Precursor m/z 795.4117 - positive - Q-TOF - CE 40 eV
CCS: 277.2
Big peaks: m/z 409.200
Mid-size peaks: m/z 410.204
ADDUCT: [2M+Na]+
FORMULA: C24H26N4O
PRECURSOR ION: C48H52N8NaO2+
